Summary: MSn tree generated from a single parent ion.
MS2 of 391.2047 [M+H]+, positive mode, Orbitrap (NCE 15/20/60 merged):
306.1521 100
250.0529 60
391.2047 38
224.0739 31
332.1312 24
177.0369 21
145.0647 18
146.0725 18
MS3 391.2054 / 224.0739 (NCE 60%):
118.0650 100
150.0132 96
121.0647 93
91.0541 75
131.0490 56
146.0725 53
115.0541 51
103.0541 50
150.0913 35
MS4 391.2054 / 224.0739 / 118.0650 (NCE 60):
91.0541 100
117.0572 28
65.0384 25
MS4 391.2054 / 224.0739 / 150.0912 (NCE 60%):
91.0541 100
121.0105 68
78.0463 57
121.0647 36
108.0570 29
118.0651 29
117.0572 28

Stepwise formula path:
C21H31N2O3S+, minus C10H17NO gives C11H14NO2S+, minus C3H6O2S gives C8H8N+
C21H31N2O3S+, minus C10H17NO gives C11H14NO2S+, minus C2H2OS gives C9H12NO+
1. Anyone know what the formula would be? C21H30N2O3S
2. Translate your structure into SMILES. COc1ccccc1C1C(C(=O)NC(C)C)SCC(=O)N1C1CCCCC1
